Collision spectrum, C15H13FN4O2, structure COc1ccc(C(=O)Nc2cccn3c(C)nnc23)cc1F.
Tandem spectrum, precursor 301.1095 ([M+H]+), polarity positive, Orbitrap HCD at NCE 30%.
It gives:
# ABUNDANT [> 30 %]
153.0344,283.0990
# LESS ABUNDANT [5–30 %]
242.0723,268.0755,301.1095
# LOW ABUNDANCE [≤ 5 %]
252.0804
